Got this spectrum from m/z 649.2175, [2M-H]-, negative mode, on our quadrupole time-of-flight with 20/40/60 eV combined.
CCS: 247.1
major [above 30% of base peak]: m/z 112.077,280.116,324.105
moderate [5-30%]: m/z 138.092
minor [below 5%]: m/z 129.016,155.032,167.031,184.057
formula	C16H17F2NO4
groups	carboxylic acid; amide; benzene ring; aryl fluoride
smiles	O=C(O)C1(C(=O)NC2COc3c(F)cc(F)cc3C2)CCCC1
